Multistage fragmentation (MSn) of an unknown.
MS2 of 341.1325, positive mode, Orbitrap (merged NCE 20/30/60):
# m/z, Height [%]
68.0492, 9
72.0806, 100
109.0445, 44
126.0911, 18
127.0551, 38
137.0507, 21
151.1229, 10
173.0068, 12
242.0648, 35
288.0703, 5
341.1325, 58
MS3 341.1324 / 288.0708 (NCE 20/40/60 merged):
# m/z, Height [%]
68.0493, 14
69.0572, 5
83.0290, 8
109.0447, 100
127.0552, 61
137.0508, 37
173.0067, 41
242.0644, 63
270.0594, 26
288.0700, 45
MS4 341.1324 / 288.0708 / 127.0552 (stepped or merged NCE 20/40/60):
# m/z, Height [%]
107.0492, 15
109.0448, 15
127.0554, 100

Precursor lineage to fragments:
C16H22FN2O3S+, minus CH8FN gives C15H14NO3S+
{"adduct": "[M+H]+", "formula": "C16H21FN2O3S", "smiles": "N1(S(=O)(=O)c2cc(C)cc(F)c2)CCC(C(=O)N2CCCC2)C1"}
